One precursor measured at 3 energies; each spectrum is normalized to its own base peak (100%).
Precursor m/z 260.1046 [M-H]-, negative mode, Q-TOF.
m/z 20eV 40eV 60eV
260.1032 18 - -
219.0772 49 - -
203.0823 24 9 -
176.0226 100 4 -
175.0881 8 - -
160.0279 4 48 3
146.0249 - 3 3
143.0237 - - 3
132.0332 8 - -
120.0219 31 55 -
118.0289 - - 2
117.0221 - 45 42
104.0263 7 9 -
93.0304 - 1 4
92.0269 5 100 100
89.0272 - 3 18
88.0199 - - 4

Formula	C13H15N3O3
Smiles	CCCOc1ccc(C(=O)Nc2nonc2C)cc1
